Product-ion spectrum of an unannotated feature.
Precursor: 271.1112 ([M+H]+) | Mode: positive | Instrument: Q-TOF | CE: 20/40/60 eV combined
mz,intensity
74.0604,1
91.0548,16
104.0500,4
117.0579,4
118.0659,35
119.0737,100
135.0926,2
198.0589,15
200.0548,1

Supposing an [M+H]+ ion, M works out to 271.1112 - 1.0073 = 270.1039 Da.
There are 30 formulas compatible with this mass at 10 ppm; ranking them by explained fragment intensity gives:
C12H18N2O3S +0.4 ppm, 99%
C10H12F2N6O -0.5 ppm, 99%
C13H11FN6 +3.7 ppm, 99%
C9H16F2N2O5 +4.4 ppm, 97%
C9H17ClF2N4O -7.3 ppm, 97%
The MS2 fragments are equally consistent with C12H18N2O3S and with C13H11FN6; C12H18N2O3S is the formula (+0.4 ppm, RDBE 5).
Peak-by-peak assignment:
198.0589 C9H12NO2S+, loss of C3H7NO
119.0737 C8H9N+, loss of C4H10NO3S
118.0659 C8H8N+, loss of C4H11NO3S
117.0579 C8H7N+, loss of C4H12NO3S
91.0548 C7H7+, loss of C5H12N2O3S; benzyl/tropylium
Fragment-to-structure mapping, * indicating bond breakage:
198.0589 *C(C)c1ccccc1NS(C)(=O)=O
Identified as N(C(=O)CC)C(C)c1ccccc1NS(C)(=O)=O (molecular formula C12H18N2O3S).
